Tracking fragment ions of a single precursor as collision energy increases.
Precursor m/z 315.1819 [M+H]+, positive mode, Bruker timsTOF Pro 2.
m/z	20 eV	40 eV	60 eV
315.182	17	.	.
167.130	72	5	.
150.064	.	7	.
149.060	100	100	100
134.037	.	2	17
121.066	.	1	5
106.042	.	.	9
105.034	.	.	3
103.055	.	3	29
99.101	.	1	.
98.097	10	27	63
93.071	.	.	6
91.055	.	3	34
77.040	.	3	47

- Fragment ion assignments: 167.130 C8H15N4+, 149.060 C9H9O2+, 103.055 C8H7+, 98.097 C6H12N+, 91.055 C7H7+, 77.040 C6H5+
- Formula: C17H22N4O2
- Proposed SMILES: CCc1ccc(C(=O)N2CCC(Cn3cncn3)CC2)c(O)c1
